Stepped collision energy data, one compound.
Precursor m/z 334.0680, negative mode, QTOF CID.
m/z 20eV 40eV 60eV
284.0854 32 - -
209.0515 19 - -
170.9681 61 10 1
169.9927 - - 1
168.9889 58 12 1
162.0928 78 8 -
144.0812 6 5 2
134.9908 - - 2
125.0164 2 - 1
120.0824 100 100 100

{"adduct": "[M-H]-", "formula": "C17H18ClNO2S", "smiles": "c1c(Cl)cccc1CS(=O)CC(=O)Nc1c(C)cccc1C"}
